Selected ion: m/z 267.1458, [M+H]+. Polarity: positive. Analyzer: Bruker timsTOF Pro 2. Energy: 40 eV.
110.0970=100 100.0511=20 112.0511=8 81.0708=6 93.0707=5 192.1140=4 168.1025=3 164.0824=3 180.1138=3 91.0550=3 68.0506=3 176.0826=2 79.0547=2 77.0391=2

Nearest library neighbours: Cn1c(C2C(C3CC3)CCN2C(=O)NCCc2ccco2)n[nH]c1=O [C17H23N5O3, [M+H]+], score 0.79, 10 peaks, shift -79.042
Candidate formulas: C12H18N4O3 (+2.4 ppm), C10H23N2O4P (-3.8 ppm), C12H26O2S2 (+4.1 ppm), C11H23ClN2O3 (-4.5 ppm), C12H18F4N2 (-7.8 ppm); 11 CHNOPSFCl formulas within 10 ppm
Formula: C12H18N4O3
What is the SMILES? Cn1c(C2C(C3CC3)CCN2C(=O)CO)n[nH]c1=O
Common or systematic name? 3-[3-cyclopropyl-1-(2-hydroxyacetyl)pyrrolidin-2-yl]-4-methyl-4,5-dihydro-1H-1,2,4-triazol-5-one
